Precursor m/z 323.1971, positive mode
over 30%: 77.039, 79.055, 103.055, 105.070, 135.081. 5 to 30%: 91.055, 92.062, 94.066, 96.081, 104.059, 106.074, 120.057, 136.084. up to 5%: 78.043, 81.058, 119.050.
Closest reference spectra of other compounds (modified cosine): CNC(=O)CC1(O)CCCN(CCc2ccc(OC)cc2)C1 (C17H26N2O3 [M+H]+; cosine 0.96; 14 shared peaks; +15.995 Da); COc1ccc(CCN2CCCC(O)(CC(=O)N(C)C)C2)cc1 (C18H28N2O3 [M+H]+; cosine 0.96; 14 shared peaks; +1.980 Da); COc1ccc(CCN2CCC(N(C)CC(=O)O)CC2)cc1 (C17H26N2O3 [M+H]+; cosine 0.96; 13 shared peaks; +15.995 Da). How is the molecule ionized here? [M+H]+. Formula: C17H26N2O4. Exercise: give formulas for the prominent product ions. 135.081 C9H11O+, 105.070 C8H9+, 103.055 C8H7+. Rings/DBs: 6. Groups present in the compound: alcohol, methoxy, urea, benzene ring, pyrrolidine. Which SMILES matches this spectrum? COc1ccc(C(C)NC(=O)N2CC(OC)CC2(C)CO)cc1. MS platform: Bruker timsTOF Pro 2. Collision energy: 60 eV. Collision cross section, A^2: 180.9.
